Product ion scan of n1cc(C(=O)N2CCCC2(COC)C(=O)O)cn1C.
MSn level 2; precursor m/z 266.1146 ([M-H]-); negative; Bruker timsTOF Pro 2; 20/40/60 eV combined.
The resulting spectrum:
peak_mz: [266.115,190.099,188.083,173.058,172.051,163.088,162.067,161.071,133.076,82.067,81.046,80.051,80.015,75.009,66.000]
rel_int: [11,100,48,3,5,61,3,4,4,8,6,5,7,3,2]
annotation: ["C12H16N3O4-","C10H12N3O-","C10H10N3O-",null,"C9H6N3O-","C9H11N2O-","C8H8N3O-","C9H9N2O-",null,"C5H8N-","C4H5N2-","C5H6N-","C4H2NO-",null,null]
